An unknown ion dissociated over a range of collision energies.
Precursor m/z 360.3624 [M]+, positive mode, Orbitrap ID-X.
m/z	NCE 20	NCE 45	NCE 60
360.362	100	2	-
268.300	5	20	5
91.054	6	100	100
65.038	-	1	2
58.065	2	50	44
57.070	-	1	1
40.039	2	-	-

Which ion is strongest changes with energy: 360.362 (C25H46N+) at the low end, 91.054 (C7H7+) at the high end.
Fragments	268.300 C18H38N+, 91.054 C7H7+, 58.065 C3H8N+
Formula	C25H46N+
Smiles	CCCCCCCCCCCCCCCC[N+](C)(C)Cc1ccccc1
Name	Cetalkonium
